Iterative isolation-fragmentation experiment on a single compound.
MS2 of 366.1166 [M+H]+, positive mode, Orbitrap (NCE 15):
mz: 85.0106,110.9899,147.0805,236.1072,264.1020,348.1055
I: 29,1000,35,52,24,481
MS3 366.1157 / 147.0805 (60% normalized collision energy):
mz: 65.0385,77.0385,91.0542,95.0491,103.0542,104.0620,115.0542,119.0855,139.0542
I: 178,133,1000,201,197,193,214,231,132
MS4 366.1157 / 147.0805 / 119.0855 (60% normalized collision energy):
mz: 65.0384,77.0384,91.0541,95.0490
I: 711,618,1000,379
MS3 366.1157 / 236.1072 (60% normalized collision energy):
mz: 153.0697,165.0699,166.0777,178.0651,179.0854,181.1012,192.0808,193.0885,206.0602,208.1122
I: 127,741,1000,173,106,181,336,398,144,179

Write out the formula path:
C21H20NO3S+, minus C11H9NO2S gives C10H11O+, minus CO gives C9H11+
C21H20NO3S+, minus C5H6O2S gives C16H14NO+
{"formula": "C21H19NO3S", "smiles": "Cc1ccc(C(=O)COc2cccc(NC(=O)c3cccs3)c2)cc1C"}
